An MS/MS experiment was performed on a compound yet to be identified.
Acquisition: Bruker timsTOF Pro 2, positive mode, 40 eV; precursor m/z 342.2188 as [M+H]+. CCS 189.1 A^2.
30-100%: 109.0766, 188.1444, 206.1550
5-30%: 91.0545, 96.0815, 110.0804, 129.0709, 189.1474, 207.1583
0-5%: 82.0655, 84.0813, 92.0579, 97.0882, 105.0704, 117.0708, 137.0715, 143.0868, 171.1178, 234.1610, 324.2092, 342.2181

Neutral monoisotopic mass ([M+H]+): 342.2188 - 1.0073 = 341.2115 Da
Candidate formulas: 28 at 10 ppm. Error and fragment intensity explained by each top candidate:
C17H28FN3O3 +0.2 ppm, 92%
C20H27N3O2 +3.5 ppm, 95%
C15H28ClN7 +6.0 ppm, 86%
C17H31N3O2S -6.4 ppm, 89%
C13H24FN9O +8.0 ppm, 94%
Tied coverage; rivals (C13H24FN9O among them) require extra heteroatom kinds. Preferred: C20H27N3O2, +3.5 ppm, RDBE 9.
Which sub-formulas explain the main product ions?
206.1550 C13H20NO+, loss of C7H8N2O
188.1444 C13H18N+, loss of C7H10N2O2
109.0766 C6H9N2+, loss of C14H19NO2
96.0815 C6H10N+, loss of C14H18N2O2
91.0545 C7H7+, loss of C13H21N3O2; benzyl/tropylium
The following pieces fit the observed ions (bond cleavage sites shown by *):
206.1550 *N1CCCC(CO)(Cc2ccccc2)C1
188.1444 *CC1(Cc2ccccc2)CCCN(*)C1
109.0766 *Cc1c(C)n[nH]c1C
91.0545 *Cc1ccccc1
Answer: C20H27N3O2, Cc1n[nH]c(C)c1CC(=O)N1CCCC(CO)(Cc2ccccc2)C1
Stereo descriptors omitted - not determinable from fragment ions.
